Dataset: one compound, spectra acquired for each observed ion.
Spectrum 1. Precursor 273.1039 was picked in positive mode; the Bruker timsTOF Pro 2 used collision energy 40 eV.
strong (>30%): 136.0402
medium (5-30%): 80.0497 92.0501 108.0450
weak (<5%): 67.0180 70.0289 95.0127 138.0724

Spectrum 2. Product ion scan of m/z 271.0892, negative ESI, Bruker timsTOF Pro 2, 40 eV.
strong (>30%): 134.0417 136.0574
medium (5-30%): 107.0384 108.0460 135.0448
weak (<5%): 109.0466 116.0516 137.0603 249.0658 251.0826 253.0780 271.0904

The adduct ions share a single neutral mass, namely 272.0966 from 273.1039 as [M+H]+; 272.0965 from 271.0892 as [M-H]-.
FORMULA: C15H13FN2O2
FRAGMENTS: from the [M-H]- precursor, 251.0826 C15H11N2O2-; 136.0574 C8H7FN-; 134.0417 C8H5FN-; 108.0460 C6H6NO-
SMILES: O=C(c1c[nH]c(C)cc1=O)N1CCc2ccc(F)cc21
NAME: 5-(6-fluoro-2,3-dihydro-1H-indole-1-carbonyl)-2-methyl-1,4-dihydropyridin-4-one
